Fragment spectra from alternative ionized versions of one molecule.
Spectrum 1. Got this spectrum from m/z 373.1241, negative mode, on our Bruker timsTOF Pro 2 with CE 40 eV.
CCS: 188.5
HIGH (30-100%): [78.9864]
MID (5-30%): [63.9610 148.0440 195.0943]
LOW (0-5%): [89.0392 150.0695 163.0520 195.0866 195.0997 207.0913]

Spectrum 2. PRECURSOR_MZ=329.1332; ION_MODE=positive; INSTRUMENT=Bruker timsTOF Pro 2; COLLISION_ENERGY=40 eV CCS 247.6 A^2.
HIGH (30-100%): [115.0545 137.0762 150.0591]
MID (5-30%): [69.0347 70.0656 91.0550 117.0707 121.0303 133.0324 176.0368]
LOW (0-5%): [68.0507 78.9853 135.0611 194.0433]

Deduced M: 328.1259 from 373.1241 as [M+HCOO]-; 328.1259 from 329.1332 as [M+H]+.
1. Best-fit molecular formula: C15H21FN2O3S
2. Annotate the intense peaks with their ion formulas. from the [M+HCOO]- precursor, 195.0943 C10H12FN2O-, 148.0440 C5H10NO2S-, 78.9864 CH3O2S-, 63.9610 O2S-
3. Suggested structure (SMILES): Cc1ccc(C(C)NC(=O)N2CCC(S(C)(=O)=O)C2)cc1F
